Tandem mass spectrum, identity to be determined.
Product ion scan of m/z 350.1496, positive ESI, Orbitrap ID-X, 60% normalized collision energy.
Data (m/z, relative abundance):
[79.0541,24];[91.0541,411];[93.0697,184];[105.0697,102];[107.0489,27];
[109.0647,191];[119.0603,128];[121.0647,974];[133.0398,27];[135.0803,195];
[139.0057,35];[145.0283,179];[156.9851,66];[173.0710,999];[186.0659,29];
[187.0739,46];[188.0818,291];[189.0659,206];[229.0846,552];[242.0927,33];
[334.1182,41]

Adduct [M+H]+ -> M = 350.1496 - 1.0073 = 349.1423 Da
Got 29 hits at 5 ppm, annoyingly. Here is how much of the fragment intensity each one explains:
C20H19N3O3 -0.9 ppm, 99%
C15H20ClN7O +1.5 ppm, 99%
C14H20N7O2P +2.0 ppm, 99%
Tied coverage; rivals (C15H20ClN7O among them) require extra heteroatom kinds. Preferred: C20H19N3O3, -0.9 ppm, RDBE 13.
Interpreting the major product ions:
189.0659 C10H9N2O2+, loss of C10H11NO
188.0818 C10H10N3O+, loss of C10H10O2
173.0710 C10H9N2O+, loss of C10H11NO2
135.0803 C9H11O+, loss of C11H9N3O2
121.0647 C8H9O+, loss of C12H11N3O2
109.0647 C7H9O+, loss of C13H11N3O2
105.0697 C8H9+, loss of C12H11N3O3
93.0697 C7H9+, loss of C13H11N3O3
91.0541 C7H7+, loss of C13H13N3O3; benzyl/tropylium
Output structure o1c(CC)nc2cc(-c3noc(CCc4ccccc4OC)n3)ccc12, formula C20H19N3O3.
